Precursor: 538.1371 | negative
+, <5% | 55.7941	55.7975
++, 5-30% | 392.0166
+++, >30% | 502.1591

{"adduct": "[M+Cl]-", "neutral_mass": "503.1681", "formula": "C26H20F3N7O", "fragments": "502.1591 C26H19F3N7O-", "class": "Benzenoids > Benzene and substituted derivatives > Anilides", "groups": "amide, aniline nitrogen, benzene ring, pyridine, pyrazole, pyrimidine, trifluoromethyl", "smiles": "Cc1ccc(C(=O)Nc2cccc(C(F)(F)F)c2)cc1Nc1nc(-c2cccnc2)nc2c1cnn2C", "name": "NVP-BHG712", "instrument": "Orbitrap ID-X", "collision_energy": "NCE 15%"}
